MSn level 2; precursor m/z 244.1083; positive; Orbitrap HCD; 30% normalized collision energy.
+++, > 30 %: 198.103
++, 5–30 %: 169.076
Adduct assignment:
[M+H]+
Neutral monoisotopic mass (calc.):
243.1008
Possible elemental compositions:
C5H15ClFN7O (-0.2 ppm), C13H13N3O2 (+1.0 ppm), C7H19Cl2N5 (-3.0 ppm), C8H14ClN7 (+4.5 ppm); 7 CHNOPSFCl formulas within 5 ppm
Q: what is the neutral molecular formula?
C13H13N3O2
Precursor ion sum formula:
C13H14N3O2+
Assigned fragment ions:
198.103 C12H12N3+
Class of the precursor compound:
Organic acids and derivatives > Carboxylic acids and derivatives > Amino acids, peptides, and analogues
What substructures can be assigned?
carboxylic acid; benzene ring; pyrimidine
Molecular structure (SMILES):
O=C(O)C(Cc1ccccc1)Nc1ncccn1
Which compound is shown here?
(2S)-3-phenyl-2-[(pyrimidin-2-yl)amino]propanoic acid
